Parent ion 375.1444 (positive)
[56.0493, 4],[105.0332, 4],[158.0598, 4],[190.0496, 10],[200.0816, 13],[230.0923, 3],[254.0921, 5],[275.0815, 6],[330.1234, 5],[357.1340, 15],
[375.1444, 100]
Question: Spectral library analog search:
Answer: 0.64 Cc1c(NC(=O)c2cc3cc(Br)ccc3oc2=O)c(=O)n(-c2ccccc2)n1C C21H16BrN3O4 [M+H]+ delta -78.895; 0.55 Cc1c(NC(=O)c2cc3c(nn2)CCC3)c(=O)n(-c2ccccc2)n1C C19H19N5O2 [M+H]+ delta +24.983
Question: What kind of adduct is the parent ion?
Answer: [M+H]+
Question: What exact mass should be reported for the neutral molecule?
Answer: 374.1379
Question: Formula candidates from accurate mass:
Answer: C16H19ClN8O (+0.2 ppm), C9H18F4N10S (-0.4 ppm), C11H16F2N10O3 (-1.0 ppm), C21H18N4O3 (-2.0 ppm); 54 CHNOPSFCl formulas within 5 ppm
Question: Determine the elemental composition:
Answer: C21H18N4O3
Question: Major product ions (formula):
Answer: 357.1340 C21H17N4O2+, 200.0816 C11H10N3O+, 158.0598 C10H8NO+
Question: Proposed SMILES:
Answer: Cc1c(NC(=O)c2cc(-c3ccccc3)on2)c(=O)n(-c2ccccc2)n1C
Question: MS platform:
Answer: Orbitrap ID-X
Question: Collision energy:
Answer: 20% (normalized)
